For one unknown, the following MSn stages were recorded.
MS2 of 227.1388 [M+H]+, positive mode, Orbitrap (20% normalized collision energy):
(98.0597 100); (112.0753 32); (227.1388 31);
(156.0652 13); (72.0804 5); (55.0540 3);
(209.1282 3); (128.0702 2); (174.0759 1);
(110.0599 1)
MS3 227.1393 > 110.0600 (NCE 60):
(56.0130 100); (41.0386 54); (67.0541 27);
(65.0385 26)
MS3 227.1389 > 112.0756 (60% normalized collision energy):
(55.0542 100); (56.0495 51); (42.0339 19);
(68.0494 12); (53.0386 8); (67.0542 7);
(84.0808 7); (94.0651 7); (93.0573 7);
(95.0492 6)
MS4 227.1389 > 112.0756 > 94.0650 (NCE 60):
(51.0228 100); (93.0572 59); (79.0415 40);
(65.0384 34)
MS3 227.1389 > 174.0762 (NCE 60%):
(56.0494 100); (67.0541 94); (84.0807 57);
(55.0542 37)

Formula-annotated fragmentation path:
C11H19N2O3+ -(C5H11NO2)-> C6H8NO+
C11H19N2O3+ -(C5H9NO2)-> C6H10NO+ -(H2O)-> C6H8N+
{"formula": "C11H18N2O3", "name": "1-(pyrrolidine-1-carbonyl)piperidine-4-carboxylic acid", "smiles": "O=C(O)C1CCN(C(=O)N2CCCC2)CC1"}
